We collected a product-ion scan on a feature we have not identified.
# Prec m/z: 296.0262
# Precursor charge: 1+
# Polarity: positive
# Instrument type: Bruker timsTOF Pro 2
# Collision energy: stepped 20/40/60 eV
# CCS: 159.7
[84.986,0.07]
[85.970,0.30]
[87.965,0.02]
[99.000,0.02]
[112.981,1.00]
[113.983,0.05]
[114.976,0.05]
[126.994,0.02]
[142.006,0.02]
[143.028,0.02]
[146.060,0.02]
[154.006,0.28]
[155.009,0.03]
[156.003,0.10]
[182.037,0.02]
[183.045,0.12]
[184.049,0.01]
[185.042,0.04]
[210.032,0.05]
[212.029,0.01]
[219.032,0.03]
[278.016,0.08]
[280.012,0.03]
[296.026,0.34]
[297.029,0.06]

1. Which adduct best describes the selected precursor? [M+H]+
2. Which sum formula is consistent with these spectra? C12H10ClN3O2S
3. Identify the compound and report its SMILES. CC1CN(C(=O)c2cnsn2)c2cccc(Cl)c2O1
4. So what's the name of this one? 8-chloro-2-methyl-4-(1,2,5-thiadiazole-3-carbonyl)-3,4-dihydro-2H-1,4-benzoxazine
